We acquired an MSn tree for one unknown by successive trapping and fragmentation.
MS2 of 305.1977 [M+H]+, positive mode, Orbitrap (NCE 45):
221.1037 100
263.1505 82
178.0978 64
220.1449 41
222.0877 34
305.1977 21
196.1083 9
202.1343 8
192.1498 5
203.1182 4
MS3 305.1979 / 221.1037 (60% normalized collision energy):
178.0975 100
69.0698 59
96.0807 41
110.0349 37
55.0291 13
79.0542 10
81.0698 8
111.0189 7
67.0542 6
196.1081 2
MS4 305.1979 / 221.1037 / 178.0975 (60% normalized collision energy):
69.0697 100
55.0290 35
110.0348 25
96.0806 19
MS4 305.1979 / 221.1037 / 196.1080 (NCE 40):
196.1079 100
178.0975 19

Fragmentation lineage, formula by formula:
C16H25N4O2+, minus C6H12 gives C10H13N4O2+, minus CHNO gives C9H12N3O+
Formula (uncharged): C16H24N4O2
Write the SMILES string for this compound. O=c1c2[nH]c(C3CCCC3)nc2n(CCC)c(=O)n1CCC
